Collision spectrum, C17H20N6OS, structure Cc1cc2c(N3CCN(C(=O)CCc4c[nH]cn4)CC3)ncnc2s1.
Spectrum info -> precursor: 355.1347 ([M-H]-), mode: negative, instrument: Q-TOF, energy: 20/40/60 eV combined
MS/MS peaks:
233.0876 : 1.00 = C11H13N4S-
164.0288 : 0.27 = C7H6N3S-
355.1346 : 0.24 = C17H19N6OS-
121.0409 : 0.07 = C6H5N2O-
190.0454 : 0.04 = C9H8N3S-
Collision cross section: 194.7
